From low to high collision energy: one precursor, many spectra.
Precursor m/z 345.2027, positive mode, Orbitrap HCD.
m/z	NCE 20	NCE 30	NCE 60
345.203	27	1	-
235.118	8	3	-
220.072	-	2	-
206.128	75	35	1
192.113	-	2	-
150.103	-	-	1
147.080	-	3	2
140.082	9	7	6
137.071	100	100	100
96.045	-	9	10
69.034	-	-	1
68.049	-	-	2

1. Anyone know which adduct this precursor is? [M+H]+
2. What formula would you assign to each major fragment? 206.128 C11H16N3O+; 137.071 C7H9N2O+; 96.045 C5H6NO+
3. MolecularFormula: C17H24N6O2
4. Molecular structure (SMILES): Cc1nn(C)c(C)c1C(=O)N1CCC(Oc2ccc(N(C)C)nn2)C1
